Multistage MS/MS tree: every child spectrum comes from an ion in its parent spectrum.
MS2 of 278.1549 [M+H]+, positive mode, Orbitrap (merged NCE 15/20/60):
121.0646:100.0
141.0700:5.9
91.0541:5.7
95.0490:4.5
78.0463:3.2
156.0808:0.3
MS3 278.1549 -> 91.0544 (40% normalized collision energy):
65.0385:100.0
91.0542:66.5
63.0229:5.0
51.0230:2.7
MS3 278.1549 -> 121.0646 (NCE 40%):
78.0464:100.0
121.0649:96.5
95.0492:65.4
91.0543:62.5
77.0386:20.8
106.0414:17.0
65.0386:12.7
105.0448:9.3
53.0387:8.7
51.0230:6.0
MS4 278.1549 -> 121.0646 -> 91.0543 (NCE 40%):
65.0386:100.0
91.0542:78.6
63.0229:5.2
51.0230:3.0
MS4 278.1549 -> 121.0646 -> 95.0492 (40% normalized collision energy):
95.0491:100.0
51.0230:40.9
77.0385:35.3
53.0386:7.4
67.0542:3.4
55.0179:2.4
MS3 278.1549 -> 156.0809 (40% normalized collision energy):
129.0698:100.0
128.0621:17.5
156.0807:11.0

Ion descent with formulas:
C19H20NO+ -(C12H13NO)-> C7H7+
C19H20NO+ -(C11H11N)-> C8H9O+ -(CH2O)-> C7H7+
C19H20NO+ -(C11H11N)-> C8H9O+ -(C2H2)-> C6H7O+
C19H20NO+ -(C8H10O)-> C11H10N+
What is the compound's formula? C19H19NO
Identify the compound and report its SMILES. COc1ccc(CNCc2cccc3ccccc23)cc1
